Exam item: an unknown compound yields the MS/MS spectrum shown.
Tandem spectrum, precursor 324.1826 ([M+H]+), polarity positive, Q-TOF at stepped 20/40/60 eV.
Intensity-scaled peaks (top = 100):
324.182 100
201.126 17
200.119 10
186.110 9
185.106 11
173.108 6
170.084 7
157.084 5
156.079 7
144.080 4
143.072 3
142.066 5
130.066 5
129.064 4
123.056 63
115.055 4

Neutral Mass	323.1746
Precursor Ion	C18H22N5O+
Fragments	200.119 C12H14N3+, 185.106 C12H13N2+, 170.084 C11H10N2+, 156.079 C11H10N+, 123.056 C6H7N2O+
Formula	C18H21N5O
Rdbe	11
Groups	amide, aniline nitrogen, benzene ring, pyridine, pyrazole
Smiles	c1(C(=O)NCc2cc(N(C)C)nc3ccccc23)cn(C)nc1C
